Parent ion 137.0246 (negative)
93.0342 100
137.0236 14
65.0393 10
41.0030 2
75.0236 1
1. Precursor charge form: [M-H]-
2. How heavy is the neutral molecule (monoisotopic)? 138.0317
3. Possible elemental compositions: C7H6O3 (+1.3 ppm), C5H8F2S (+2.9 ppm)
4. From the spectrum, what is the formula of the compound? C7H6O3
5. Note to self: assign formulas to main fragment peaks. 93.0342 C6H5O-; 65.0393 C5H5-
6. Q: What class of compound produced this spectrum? Benzoic acids and derivatives
7. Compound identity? salicylic acid
8. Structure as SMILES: O=C(O)c1ccccc1O
9. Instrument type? Orbitrap ID-X, MSn scans merged into one pseudo-MS2
10. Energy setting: merged NCE 20/30/40/60
